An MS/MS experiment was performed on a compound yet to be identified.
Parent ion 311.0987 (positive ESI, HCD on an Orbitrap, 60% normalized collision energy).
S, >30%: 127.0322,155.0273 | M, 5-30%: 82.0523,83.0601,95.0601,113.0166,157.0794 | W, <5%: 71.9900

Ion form [M+H]+; neutral M computed as 311.0987 - 1.0073 = 310.0914.
Searched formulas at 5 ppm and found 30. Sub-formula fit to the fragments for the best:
C10H16F2N4O3S +1.0 ppm, 100%
C15H19ClN2OS +2.5 ppm, 100%
C13H18N4OS2 -2.5 ppm, 100%
C14H19N2O2PS +3.0 ppm, 100%
C13H15FN4O2S +4.7 ppm, 100%
Tie-break: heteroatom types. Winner C13H18N4OS2 (-2.5 ppm, RDBE 7); runner-up C10H16F2N4O3S needs more element kinds.
Assigned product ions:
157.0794 C7H13N2S+, loss of C6H6N2OS
155.0273 C6H7N2OS+, loss of C7H12N2S
127.0322 C5H7N2S+, loss of C8H12N2OS
113.0166 C4H5N2S+, loss of C9H14N2OS
83.0601 C4H7N2+, loss of C9H12N2OS2
Fragment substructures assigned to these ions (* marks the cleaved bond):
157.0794 *Nc1nc(C(C)(C)C)cs1
155.0273 *C(=O)CSc1nccn1C
127.0322 *CSc1nccn1C
113.0166 *Sc1nccn1C
Conclusion: N-(4-tert-butyl-1,3-thiazol-2-yl)-2-[(1-methyl-1H-imidazol-2-yl)sulfanyl]acetamide, C13H18N4OS2, c1(C(C)(C)C)csc(NC(=O)CSc2nccn2C)n1.
